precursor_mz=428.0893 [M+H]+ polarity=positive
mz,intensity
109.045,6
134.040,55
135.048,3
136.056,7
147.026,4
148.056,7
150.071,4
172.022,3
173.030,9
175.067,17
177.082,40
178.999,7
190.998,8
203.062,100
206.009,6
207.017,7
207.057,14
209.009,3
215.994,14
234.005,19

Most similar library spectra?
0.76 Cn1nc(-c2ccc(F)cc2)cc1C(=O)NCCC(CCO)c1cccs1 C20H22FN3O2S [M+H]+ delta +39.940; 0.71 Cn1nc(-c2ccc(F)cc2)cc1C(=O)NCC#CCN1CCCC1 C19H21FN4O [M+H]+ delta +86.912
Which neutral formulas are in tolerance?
C21H18FN3O2S2 (-1.0 ppm), C21H10FN7O3 (-2.1 ppm), C15H15ClFN7O5 (+3.0 ppm), C14H23FN3O5PS2 (+4.6 ppm); 128 CHNOPSFCl formulas within 5 ppm
Which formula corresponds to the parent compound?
C21H18FN3O2S2
Can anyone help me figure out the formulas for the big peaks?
234.005 C11H8NOS2+, 215.994 C11H6NS2+, 203.062 C11H8FN2O+, 190.998 C10H7S2+, 178.999 C9H7S2+, 177.082 C10H10FN2+, 175.067 C10H8FN2+, 109.045 C7H6F+
Which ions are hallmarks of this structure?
109.045 = fluorobenzyl
Structure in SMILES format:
Cn1nc(-c2ccc(F)cc2)cc1C(=O)NCC(O)c1ccc(-c2cccs2)s1
Which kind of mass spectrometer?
Orbitrap ID-X
CE:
60% (normalized)
